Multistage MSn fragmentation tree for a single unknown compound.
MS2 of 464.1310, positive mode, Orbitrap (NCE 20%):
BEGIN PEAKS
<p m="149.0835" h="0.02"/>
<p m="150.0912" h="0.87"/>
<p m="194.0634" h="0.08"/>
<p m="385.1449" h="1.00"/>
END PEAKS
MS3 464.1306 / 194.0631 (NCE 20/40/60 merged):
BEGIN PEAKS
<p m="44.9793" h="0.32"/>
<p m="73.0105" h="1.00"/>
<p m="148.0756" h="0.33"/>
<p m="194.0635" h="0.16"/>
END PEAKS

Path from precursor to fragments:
C21H26N3O5S2+, minus C11H14N2O4S gives C10H12NOS+
1. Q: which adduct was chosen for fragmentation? [M+H]+
2. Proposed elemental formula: C21H25N3O5S2
3. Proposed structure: COc1ccc(N(C(C)C(=O)NN=Cc2ccc(OC3CSC3)cc2)S(C)(=O)=O)cc1
4. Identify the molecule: N-(4-methoxyphenyl)-N-(1-methyl-2-oxo-2-{2-[4-(3-thietanyloxy)benzylidene]hydrazino}ethyl)methanesulfonamide
